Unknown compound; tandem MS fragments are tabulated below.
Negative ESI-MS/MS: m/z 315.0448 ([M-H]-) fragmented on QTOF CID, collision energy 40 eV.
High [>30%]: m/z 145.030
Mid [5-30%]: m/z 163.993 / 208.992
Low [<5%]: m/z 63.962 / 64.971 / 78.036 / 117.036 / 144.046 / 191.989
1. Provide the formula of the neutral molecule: C15H12N2O4S
2. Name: 2-oxo-N-[(pyridin-4-yl)methyl]-2H-chromene-6-sulfonamide
3. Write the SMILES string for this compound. O=c1ccc2cc(S(=O)(=O)NCc3ccncc3)ccc2o1
